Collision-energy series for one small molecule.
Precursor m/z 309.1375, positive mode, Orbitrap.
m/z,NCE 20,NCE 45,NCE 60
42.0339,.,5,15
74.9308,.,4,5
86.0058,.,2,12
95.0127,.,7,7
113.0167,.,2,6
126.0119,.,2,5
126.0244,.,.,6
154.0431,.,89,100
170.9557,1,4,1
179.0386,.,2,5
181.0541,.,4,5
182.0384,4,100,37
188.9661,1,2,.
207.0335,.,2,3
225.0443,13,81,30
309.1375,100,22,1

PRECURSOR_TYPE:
[M+H]+
Which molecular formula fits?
C14H20N4O2S
Give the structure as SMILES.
c12c(=O)n(CCCCCC)c(=O)n(C)c1nc1n2CCS1
